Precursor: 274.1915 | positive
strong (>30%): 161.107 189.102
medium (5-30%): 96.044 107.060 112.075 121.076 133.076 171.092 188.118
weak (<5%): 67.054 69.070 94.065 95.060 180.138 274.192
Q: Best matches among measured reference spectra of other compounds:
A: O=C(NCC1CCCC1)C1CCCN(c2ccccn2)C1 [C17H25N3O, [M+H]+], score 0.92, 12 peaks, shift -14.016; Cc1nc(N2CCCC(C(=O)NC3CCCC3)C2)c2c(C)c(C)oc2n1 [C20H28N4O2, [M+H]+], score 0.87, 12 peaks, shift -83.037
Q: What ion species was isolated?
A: [M+H]+
Q: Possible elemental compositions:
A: C16H23N3O (+0.4 ppm), C13H24FN3O2 (-3.8 ppm)
Q: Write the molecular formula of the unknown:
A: C16H23N3O
Q: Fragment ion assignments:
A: 189.102 C11H13N2O+; 188.118 C11H14N3+; 161.107 C10H13N2+; 133.076 C8H9N2+; 107.060 C6H7N2+
Q: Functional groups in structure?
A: amide; pyridine; piperidine
Q: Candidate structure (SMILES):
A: O=C(NC1CCCC1)C1CCCN(c2ccccn2)C1
Q: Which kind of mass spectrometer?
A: Orbitrap ID-X
Q: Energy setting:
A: 45% (normalized)
